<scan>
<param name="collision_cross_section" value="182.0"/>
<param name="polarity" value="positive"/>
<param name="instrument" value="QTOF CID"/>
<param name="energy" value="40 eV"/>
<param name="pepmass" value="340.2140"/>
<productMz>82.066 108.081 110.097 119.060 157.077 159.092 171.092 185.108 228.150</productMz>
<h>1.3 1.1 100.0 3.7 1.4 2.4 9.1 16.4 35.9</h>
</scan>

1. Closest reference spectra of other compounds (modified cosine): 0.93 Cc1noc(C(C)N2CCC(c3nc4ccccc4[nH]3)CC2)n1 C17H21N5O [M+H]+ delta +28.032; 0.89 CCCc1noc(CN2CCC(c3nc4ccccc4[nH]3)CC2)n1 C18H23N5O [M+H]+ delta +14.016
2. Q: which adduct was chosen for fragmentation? [M+H]+
3. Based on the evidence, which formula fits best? C19H25N5O
4. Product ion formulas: 228.150 C14H18N3+, 185.108 C12H13N2+, 171.092 C11H11N2+, 119.060 C7H7N2+, 110.097 C7H12N+
5. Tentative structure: CC(C)c1noc(C(C)N2CCC(c3nc4ccccc4[nH]3)CC2)n1
